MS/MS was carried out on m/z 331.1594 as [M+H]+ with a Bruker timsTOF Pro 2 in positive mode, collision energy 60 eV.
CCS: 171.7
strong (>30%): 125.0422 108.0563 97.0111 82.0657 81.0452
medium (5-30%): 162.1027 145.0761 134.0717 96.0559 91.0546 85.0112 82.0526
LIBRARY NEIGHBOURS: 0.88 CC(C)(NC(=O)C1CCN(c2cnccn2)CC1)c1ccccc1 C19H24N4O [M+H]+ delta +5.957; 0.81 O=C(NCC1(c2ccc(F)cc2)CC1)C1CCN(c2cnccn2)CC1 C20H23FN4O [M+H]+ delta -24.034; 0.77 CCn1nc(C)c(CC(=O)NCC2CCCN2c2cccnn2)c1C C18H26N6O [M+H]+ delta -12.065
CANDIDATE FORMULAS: C12H25F2N2O4P (+0.4 ppm), C17H22N4OS (+2.1 ppm), C16H24ClFN2O2 (+3.3 ppm), C14H18N8O2 (-9.5 ppm); 45 CHNOPSFCl formulas within 10 ppm
FORMULA: C17H22N4OS
SMILES: c1cnc(N2CCC(C(=O)NC(C)(C)c3cccs3)CC2)cn1
NAME: 1-(pyrazin-2-yl)-N-[2-(thiophen-2-yl)propan-2-yl]piperidine-4-carboxamide
